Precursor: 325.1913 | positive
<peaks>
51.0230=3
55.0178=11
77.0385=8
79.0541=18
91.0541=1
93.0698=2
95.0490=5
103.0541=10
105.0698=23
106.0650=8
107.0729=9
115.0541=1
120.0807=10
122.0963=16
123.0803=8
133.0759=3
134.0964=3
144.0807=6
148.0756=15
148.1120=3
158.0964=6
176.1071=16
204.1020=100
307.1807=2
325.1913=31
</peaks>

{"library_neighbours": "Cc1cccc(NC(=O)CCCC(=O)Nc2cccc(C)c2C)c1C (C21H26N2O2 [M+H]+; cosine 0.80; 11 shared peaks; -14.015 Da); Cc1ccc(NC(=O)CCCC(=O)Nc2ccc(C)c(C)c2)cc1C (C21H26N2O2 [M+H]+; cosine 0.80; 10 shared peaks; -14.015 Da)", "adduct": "[M+H]+", "formula": "C20H24N2O2", "diagnostic_ions": "77.0385 = phenyl", "rdbe": "10", "name": "N,N'-bis(3,5-dimethylphenyl)butanediamide", "smiles": "Cc1cc(C)cc(NC(=O)CCC(=O)Nc2cc(C)cc(C)c2)c1", "instrument": "Orbitrap ID-X, MSn scans merged into one pseudo-MS2", "collision_energy": "stepped or merged NCE 20/40/45/60"}
